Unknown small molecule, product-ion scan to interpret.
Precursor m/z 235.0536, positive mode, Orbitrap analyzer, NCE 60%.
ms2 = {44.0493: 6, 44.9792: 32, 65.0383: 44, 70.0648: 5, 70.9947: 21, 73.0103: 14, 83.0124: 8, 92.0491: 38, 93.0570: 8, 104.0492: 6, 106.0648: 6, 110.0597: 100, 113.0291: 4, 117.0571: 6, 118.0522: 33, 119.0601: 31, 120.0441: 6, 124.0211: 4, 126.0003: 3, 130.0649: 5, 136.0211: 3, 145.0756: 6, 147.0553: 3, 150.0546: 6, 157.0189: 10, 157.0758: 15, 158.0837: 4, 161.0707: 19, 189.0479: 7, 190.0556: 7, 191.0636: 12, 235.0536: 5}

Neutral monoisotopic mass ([M+H]+): 235.0536 - 1.0073 = 234.0463 Da
14 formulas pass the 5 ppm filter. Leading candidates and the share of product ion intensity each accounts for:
C11H10N2O2S +0.1 ppm, 100%
C9H4F2N6 -1.0 ppm, 28%
C6H11ClN6S +3.8 ppm, 42%
C8H8F2N2O4 +4.7 ppm, 64%
C8H11FN2O3S -4.8 ppm, 83%
Under C11H10N2O2S, m/z 191.0636 reads as C10H11N2S+; under C8H11FN2O3S it has no valid formula.
Preferred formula C11H10N2O2S -- +0.1 ppm, RDBE 8, strongest fragment support.
Taking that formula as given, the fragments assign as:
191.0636 C10H11N2S+, loss of carbon dioxide (CO2)
190.0556 C10H10N2S+, loss of CHO2
189.0479 C10H9N2S+, loss of formic acid (or H2O + CO) (CH2O2)
157.0189 C6H7NO2S+, loss of C5H4N
113.0291 C5H7NS+, loss of C6H4NO2
93.0570 C6H7N+, loss of C5H4NO2S
92.0491 C6H6N+, loss of C5H5NO2S
Bond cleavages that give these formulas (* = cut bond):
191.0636 *c1sc(Cc2ccccn2)nc1C
190.0556 *c1sc(Cc2ccccn2)nc1C
189.0479 *c1sc(Cc2ccccn2)nc1C
157.0189 *Cc1nc(C)c(C(=O)O)s1
The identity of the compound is c1(C)nc(Cc2ccccn2)sc1C(=O)O, formula C11H10N2O2S.
